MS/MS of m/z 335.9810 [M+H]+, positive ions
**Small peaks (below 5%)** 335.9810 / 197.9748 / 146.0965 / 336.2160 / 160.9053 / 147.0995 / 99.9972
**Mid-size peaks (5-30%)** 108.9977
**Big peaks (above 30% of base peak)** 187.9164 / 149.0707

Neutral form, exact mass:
334.9728
MolecularFormula:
C13H10BrN3OS
Major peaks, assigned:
187.9164 C5H3BrNS+; 149.0707 C8H9N2O+; 108.9977 C5H3NS+
Identify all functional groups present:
nitrile; pyridine; thiophene; aryl bromide
Elucidated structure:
Cc1cc(C)n(N=Cc2ccc(Br)s2)c(=O)c1C#N
What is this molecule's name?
1-{[(5-bromo-2-thienyl)methylene]amino}-4,6-dimethyl-2-oxo-1,2-dihydro-3-pyridinecarbonitrile
MS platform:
Orbitrap ID-X
Energy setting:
30% (normalized)
